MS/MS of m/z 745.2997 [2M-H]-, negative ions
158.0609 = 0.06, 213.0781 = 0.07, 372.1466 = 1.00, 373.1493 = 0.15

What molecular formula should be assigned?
C21H19N5O2
Please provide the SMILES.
c1cc(C(=O)N2CCC3(C2)C(=O)Nc2ccccc23)ccc1-c1nnc(C)[nH]1
Library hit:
1'-[4-(5-methyl-4H-1,2,4-triazol-3-yl)benzoyl]-1,2-dihydrospiro[indole-3,3'-pyrrolidin]-2-one
MS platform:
Bruker timsTOF Pro 2
CE:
stepped 20/40/60 eV
Collision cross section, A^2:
263.3
